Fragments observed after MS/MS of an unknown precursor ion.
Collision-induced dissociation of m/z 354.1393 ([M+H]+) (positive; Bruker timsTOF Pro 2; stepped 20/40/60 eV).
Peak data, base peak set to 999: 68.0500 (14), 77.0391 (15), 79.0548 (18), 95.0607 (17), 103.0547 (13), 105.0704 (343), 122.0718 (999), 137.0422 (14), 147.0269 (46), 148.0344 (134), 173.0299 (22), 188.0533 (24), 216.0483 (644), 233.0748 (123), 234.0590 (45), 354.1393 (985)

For [M+H]+ the neutral molecule weighs 354.1393 - 1.0073 = 353.1320.
Exam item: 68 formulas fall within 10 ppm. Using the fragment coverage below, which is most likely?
C15H20FN5O2S -0.4 ppm, 100%
C13H22F2N3O4P +1.2 ppm, 100%
C16H24N3O2PS -1.9 ppm, 100%
C18H19N5OS +2.8 ppm, 100%
C15H17F2N5O3 +5.9 ppm, 100%
The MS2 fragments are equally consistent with C18H19N5OS and with C15H17F2N5O3; C18H19N5OS is the formula (+2.8 ppm, RDBE 12).
The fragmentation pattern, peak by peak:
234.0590 C10H10N4OS+, loss of C8H10N
233.0748 C12H13N2OS+, loss of C6H7N3
216.0483 C12H10NOS+, loss of C6H10N4
122.0718 C6H8N3+, loss of C12H12N2OS
105.0704 C8H9+, loss of C10H11N5OS
Bond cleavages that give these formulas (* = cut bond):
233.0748 *NC(=O)c1csc(Cc2ccc(C)cc2)n1
216.0483 *C(=O)c1csc(Cc2ccc(C)cc2)n1
122.0718 *C1CCCn2ncnc21
105.0704 *Cc1ccc(C)cc1
Best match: Cc1ccc(Cc2nc(C(=O)NC3CCCn4ncnc43)cs2)cc1 [C18H19N5OS]
